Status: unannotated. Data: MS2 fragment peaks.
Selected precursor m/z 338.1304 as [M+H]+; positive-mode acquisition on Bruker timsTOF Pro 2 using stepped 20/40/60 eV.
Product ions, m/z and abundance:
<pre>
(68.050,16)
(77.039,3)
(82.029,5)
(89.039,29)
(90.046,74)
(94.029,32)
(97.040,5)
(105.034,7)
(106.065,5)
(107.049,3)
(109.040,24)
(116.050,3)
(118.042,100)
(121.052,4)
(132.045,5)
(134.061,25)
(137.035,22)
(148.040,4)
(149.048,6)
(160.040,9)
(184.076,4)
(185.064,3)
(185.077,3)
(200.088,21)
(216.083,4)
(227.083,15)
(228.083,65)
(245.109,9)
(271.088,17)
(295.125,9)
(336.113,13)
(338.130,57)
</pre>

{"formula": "C19H16FN3O2", "smiles": "C(=O)(NCc1ccc(C(=O)Nc2ccc(F)cc2)cc1)c1ccc[nH]1"}
